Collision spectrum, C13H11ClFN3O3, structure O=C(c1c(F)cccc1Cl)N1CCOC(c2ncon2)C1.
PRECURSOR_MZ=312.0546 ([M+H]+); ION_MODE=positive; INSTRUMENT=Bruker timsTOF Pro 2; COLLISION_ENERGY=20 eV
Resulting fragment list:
156.9856; 100 <C7H3ClFO+>
242.0387; 8 <C11H10ClFNO2+>
284.0603; 12 <C12H12ClFN3O2+>
312.0550; 14 <C13H12ClFN3O3+>
Collision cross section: 158.4
